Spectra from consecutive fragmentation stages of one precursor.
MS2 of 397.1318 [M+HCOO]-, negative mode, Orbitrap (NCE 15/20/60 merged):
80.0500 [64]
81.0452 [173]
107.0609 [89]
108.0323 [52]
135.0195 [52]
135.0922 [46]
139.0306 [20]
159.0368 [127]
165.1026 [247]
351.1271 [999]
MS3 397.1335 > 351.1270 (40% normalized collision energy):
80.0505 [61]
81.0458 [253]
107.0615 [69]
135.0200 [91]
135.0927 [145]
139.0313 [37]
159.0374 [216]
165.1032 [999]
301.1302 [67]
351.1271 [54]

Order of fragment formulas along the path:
C17H19F2N4O5- -(CH2O2)-> C16H17F2N4O3-
Q: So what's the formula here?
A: C16H18F2N4O3
Q: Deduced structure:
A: Cc1c(C(=O)Nc2ccc(OC(F)F)nc2)cnn1C1CCOCC1
